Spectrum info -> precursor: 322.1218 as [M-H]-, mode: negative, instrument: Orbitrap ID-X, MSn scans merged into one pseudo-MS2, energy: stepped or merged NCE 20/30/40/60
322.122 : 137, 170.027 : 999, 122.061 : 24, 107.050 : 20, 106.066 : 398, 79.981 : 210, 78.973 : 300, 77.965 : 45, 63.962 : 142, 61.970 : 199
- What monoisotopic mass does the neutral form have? 323.1304
- Possible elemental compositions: C18H17F4N (-2.0 ppm), C13H23F2N3S2 (-3.3 ppm), C15H21N3O3S (-4.0 ppm); 22 CHNOPSFCl formulas within 5 ppm
- Based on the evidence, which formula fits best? C15H21N3O3S
- Putative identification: gliclazide
- Deduced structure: Cc1ccc(S(=O)(=O)NC(=O)NN2CC3CCCC3C2)cc1
